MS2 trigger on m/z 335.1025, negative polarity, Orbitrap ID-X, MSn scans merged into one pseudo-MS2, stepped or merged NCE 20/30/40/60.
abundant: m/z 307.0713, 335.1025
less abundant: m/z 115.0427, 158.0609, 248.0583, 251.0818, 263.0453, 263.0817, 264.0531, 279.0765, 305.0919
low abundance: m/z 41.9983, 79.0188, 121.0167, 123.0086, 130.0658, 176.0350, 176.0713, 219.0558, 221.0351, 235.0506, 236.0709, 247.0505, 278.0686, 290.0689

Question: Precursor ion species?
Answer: [M-H]-
Question: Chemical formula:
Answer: C19H16N2O4
Question: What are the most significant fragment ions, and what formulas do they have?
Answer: 307.0713 C17H11N2O4-; 263.0817 C16H11N2O2-; 158.0609 C10H8NO-
Question: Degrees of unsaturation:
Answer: 13
Question: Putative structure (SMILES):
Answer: O1CCOc2ccc(NC(=O)c3cn(C)c(=O)c4ccccc34)cc21
Question: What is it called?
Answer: CeMMEC1
